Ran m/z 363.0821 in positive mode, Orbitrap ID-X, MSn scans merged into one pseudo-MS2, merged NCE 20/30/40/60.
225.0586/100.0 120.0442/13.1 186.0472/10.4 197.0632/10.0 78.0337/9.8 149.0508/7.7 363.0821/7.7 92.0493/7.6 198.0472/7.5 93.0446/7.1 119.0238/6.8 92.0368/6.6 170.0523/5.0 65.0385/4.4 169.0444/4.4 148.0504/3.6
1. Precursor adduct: [M+H]+
2. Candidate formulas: C11H19N6O2PS2 (-0.1 ppm), C16H14N2O8 (-0.5 ppm), C17H13ClF2N4O (+0.6 ppm), C13H14F3N4O3P (-2.0 ppm); 70 CHNOPSFCl formulas within 5 ppm
3. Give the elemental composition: C17H13ClF2N4O
4. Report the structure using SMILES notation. O=C(c1ccc2nnc(C(F)F)n2c1)N1CCC1c1ccc(Cl)cc1
